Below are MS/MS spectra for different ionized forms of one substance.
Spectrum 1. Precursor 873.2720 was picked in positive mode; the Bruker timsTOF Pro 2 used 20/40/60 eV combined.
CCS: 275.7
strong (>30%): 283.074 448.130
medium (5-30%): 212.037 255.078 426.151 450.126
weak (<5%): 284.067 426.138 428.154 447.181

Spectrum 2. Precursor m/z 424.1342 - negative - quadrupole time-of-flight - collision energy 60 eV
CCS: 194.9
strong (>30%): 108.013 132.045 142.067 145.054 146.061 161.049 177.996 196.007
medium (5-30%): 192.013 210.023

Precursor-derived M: 425.1414 from 873.2720 as [2M+Na]+; 425.1415 from 424.1342 as [M-H]-.
What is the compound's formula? C22H23N3O4S
Product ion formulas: from the [M-H]- precursor, 177.996 C8H4NO2S-, 146.061 C9H8NO-, 145.054 C9H7NO-, 142.067 C10H8N-, 108.013 C2H6NO2S-
SMILES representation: CN(CC(=O)Nc1cccc2ccccc12)C(=O)c1cccc(S(=O)(=O)N(C)C)c1
